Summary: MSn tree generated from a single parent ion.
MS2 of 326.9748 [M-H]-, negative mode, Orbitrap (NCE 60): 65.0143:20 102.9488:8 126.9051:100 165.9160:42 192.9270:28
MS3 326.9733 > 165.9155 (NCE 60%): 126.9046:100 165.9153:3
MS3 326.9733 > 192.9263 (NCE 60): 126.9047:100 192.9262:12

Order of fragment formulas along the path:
C10H8IN4O- -(C7H6N2O)-> C3H2IN2-
What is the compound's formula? C10H9IN4O
Structure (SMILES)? O=C(NCc1ccccn1)c1[nH]ncc1I
Compound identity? 4-iodo-N-(2-pyridinylmethyl)-1H-pyrazole-3-carboxamide
